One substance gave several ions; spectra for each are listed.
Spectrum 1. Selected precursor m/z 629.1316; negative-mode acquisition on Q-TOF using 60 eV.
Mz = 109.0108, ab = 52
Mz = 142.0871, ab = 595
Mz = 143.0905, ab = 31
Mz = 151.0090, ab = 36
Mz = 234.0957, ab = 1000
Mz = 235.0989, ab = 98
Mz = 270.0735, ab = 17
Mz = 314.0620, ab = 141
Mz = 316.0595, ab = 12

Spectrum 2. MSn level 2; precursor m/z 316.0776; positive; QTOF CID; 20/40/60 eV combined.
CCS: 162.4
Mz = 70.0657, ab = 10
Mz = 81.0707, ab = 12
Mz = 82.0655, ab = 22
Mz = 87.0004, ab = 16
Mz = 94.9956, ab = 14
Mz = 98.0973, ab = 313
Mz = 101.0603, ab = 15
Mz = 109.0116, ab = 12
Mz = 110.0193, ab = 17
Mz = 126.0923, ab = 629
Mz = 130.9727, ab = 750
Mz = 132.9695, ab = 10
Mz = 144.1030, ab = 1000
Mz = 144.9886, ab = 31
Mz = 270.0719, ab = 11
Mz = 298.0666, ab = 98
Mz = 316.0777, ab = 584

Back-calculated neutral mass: 315.0694 from 629.1316 as [2M-H]-; 315.0703 from 316.0776 as [M+H]+.
- Composition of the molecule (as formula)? C14H18ClNO3S
- Fragment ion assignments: from the [2M-H]- precursor, 314.0620 C14H17ClNO3S-; 234.0957 C13H16NOS-; 142.0871 C7H12NO2-; 109.0108 C6H5S-
- What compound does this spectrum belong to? rac-(2R,3R)-1-[3-(4-chlorothiophen-2-yl)propanoyl]-2-methylpiperidine-3-carboxylic acid
- Putative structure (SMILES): O=C(O)C1CCCN(C(=O)CCc2cc(Cl)cs2)C1C
